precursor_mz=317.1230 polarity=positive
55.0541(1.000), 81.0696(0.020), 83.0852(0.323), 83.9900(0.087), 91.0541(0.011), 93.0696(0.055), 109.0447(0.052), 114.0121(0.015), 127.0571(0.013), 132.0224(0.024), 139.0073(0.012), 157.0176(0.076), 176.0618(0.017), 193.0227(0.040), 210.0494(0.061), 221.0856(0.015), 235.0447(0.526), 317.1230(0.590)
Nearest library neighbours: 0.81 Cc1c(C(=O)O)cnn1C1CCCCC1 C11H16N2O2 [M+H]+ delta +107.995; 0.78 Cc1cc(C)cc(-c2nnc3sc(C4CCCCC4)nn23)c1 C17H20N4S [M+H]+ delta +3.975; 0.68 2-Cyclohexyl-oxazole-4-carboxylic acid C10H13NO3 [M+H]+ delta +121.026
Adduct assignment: [M+H]+
Determine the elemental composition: C16H17FN4S
What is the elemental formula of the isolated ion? C16H18FN4S+
Contained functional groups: benzene ring; aryl fluoride
SMILES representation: c12nnc(Cc3ccc(F)cc3)n1nc(C1CCCCC1)s2
Chemical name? 6-cyclohexyl-3-(4-fluorobenzyl)[1,2,4]triazolo[3,4-b][1,3,4]thiadiazole
MS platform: Orbitrap ID-X
Collision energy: NCE 45
